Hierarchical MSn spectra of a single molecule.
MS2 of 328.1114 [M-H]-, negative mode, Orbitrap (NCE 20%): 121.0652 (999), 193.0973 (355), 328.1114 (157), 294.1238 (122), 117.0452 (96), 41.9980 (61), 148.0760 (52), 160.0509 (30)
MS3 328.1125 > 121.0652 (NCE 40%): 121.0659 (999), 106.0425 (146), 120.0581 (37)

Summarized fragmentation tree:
C17H18N3O2S- -(C9H9N3OS)-> C8H9O-
Q: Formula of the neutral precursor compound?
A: C17H19N3O2S
Q: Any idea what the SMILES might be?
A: Cc1ccc(C)c(OCC(=O)NNC(=S)Nc2ccccc2)c1
Q: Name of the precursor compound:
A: 2-[(2,5-dimethylphenoxy)acetyl]-N-phenylhydrazinecarbothioamide
